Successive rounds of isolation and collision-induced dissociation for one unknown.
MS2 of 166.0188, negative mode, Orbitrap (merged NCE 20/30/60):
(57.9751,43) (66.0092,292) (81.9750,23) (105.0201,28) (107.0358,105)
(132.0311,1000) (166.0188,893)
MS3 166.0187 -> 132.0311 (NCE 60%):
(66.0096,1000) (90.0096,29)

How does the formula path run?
C5H4N5S- -(H2S)-> C5H2N5-
{"adduct": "[M-H]-", "formula": "C5H5N5S", "name": "6-Thioguanine", "smiles": "Nc1nc(S)c2[nH]cnc2n1", "reported_from": "Paris polyphylla"}
